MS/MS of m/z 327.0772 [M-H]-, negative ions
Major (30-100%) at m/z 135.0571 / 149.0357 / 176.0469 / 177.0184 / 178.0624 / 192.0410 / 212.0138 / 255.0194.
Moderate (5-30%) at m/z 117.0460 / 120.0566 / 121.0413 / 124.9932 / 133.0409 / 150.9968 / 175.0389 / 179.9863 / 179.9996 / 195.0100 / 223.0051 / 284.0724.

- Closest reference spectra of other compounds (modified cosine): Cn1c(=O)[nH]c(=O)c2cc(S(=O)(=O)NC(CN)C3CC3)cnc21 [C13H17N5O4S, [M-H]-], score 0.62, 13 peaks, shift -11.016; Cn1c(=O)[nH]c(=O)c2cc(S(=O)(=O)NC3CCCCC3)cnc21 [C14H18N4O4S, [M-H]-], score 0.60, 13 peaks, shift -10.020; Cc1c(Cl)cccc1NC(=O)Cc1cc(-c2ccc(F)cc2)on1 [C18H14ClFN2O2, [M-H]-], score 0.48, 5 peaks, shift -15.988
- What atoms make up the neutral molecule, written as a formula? C12H16N4O5S
- Best-matching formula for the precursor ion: C12H15N4O5S-
- Structural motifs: alcohol; sulfonamide; pyridine; pyrimidine
- Please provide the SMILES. CCC(CO)NS(=O)(=O)c1cnc2c(c1)c(=O)[nH]c(=O)n2C
- MS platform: Bruker timsTOF Pro 2
- Which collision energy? 40 eV
- CCS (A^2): 171.5
